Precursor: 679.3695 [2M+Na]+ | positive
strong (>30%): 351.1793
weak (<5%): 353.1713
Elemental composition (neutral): C18H24N4O2
Annotated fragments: 351.1793 C18H24N4NaO2+
MS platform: Bruker timsTOF Pro 2
Which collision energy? 20 eV
Collision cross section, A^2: 254.0
